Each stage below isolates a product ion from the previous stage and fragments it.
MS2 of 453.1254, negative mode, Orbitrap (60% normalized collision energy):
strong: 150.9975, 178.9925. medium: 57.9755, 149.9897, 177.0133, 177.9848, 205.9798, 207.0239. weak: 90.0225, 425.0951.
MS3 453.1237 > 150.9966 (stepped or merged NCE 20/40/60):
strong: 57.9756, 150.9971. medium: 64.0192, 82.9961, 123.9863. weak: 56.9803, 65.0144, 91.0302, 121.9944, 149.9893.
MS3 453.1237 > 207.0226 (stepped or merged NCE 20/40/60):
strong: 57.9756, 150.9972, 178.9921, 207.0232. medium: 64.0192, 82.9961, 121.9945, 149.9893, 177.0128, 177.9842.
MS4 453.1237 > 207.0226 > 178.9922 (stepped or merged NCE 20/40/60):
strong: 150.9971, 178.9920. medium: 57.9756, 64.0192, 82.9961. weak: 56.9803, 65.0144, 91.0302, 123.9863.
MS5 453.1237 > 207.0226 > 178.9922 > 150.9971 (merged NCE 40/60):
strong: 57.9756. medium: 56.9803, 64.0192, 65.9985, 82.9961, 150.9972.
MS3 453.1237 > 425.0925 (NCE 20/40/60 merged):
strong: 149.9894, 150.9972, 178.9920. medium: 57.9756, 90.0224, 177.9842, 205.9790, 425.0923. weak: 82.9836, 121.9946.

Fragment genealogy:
C22H21N4O5S- -(C16H18N2O4)-> C6H3N2OS-
C22H21N4O5S- -(C13H14N2O3)-> C9H7N2O2S- -(C2H4)-> C7H3N2O2S- -(CO)-> C6H3N2OS-
C22H21N4O5S- -(C2H4)-> C20H17N4O5S-
- Adduct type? [M-H]-
- Give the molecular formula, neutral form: C22H22N4O5S
- Tentative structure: Cn1ccc(C(=O)N2CCCCC2C(=O)Nc2nc3cc4c(cc3s2)OCCO4)cc1=O
